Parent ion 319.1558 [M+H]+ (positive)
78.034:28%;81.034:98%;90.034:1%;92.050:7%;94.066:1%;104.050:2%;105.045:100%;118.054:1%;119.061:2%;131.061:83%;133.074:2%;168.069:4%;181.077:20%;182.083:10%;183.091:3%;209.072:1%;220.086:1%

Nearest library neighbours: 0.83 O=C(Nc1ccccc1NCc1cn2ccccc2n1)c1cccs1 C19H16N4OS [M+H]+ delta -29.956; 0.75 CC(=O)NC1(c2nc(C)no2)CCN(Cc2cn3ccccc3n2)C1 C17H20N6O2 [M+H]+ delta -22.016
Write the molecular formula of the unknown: C19H18N4O
Compound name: [(furan-2-yl)methyl]({imidazo[1,2-a]pyridin-2-yl}methyl)[(pyridin-3-yl)methyl]amine
SMILES: c1cncc(CN(Cc2cn3ccccc3n2)Cc2ccco2)c1
Which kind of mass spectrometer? Bruker timsTOF Pro 2
CE: 60 eV
CCS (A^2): 170.3
